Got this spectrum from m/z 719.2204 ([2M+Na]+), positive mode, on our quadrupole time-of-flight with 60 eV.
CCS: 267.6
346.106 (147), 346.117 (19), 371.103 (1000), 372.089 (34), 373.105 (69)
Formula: C17H20N2O4S
Precursor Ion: C34H40N4NaO8S2+
